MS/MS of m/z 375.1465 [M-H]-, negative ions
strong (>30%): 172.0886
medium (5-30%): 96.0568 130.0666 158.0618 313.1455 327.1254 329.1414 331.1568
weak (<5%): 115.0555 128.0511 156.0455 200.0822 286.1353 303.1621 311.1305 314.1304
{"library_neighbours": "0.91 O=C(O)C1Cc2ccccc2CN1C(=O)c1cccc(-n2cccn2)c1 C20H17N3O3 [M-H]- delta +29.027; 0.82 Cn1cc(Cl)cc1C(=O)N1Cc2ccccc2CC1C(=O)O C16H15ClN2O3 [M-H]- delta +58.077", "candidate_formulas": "C21H20N4O3 (+0.6 ppm), C16H20F4N4O2 (+4.1 ppm), C12H27Cl2FN6O2 (-5.0 ppm), C10H26ClFN8O2S (-9.1 ppm); 100 CHNOPSFCl formulas within 10 ppm", "formula": "C21H20N4O3", "smiles": "Cc1nc(C)n(-c2ccc(C(=O)N3Cc4ccccc4CC3C(=O)O)cc2)n1", "name": "2-[4-(3,5-dimethyl-1H-1,2,4-triazol-1-yl)benzoyl]-1,2,3,4-tetrahydroisoquinoline-3-carboxylic acid", "instrument": "Bruker timsTOF Pro 2", "collision_energy": "40 eV", "ccs": "201.4"}
